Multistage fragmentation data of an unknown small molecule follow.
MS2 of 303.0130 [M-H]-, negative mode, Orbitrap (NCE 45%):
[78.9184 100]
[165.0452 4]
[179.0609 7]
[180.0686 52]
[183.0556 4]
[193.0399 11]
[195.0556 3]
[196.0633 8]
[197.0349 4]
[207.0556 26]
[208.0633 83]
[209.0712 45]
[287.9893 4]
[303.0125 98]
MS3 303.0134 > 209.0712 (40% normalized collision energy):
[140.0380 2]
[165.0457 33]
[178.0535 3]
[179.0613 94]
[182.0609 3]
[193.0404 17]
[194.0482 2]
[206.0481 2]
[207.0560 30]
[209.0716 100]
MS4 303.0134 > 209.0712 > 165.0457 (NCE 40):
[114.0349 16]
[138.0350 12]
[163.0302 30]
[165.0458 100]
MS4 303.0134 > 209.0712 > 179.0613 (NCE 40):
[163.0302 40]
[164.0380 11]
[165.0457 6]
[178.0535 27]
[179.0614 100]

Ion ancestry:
C14H12BrN2O- -(CH3Br)-> C13H9N2O- -(C2H4O)-> C11H5N2-
C14H12BrN2O- -(CH3Br)-> C13H9N2O- -(CH2O)-> C12H7N2-
Formula	C14H13BrN2O
Class	Benzenoids > Benzene and substituted derivatives > Phenylpropanes
Smiles	CC(C)(C)c1cc(C=C(C#N)C#N)cc(Br)c1O
